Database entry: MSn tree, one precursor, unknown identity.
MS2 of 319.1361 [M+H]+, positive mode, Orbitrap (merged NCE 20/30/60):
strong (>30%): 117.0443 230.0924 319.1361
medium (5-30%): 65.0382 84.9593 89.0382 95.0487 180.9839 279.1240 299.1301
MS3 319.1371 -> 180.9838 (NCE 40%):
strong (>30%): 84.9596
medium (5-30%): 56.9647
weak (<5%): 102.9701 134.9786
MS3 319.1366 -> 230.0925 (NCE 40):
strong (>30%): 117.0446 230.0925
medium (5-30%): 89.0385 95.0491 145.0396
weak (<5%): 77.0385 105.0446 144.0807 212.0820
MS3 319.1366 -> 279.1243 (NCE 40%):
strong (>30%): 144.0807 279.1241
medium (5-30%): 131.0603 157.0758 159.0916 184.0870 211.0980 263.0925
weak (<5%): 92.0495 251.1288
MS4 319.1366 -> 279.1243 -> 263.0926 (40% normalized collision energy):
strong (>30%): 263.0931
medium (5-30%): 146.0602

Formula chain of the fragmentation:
C16H17F2N4O+ -(F2H2)-> C16H15N4O+ -(CH4)-> C15H11N4O+
- Which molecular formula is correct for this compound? C16H16F2N4O
- 2D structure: O=C(NC1(C(F)F)CC1)c1nc(C2CC2)n(-c2ccccc2)n1
